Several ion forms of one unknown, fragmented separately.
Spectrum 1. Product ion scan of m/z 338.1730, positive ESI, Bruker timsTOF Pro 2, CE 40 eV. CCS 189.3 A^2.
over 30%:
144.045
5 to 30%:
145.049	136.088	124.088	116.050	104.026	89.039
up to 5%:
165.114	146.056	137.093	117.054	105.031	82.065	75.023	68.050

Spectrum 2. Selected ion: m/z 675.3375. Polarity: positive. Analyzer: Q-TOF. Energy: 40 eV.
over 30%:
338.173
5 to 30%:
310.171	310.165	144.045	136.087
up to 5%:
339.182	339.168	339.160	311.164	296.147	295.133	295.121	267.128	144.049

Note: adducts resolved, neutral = 337.1657 from 338.1730 as [M+H]+, 337.1651 from 675.3375 as [2M+H]+.
Which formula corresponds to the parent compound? C17H19N7O. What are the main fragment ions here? from the [M+H]+ precursor, 144.045 C9H6NO+, 136.088 C7H10N3+, 116.050 C8H6N+, 104.026 C5H2N3+, 89.039 C7H5+. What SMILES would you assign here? CN(Cc1nnc(C2CC2)n1C)C(=O)c1ccc(-n2ccnn2)cc1. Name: N-[(5-cyclopropyl-4-methyl-4H-1,2,4-triazol-3-yl)methyl]-N-methyl-4-(1H-1,2,3-triazol-1-yl)benzamide.
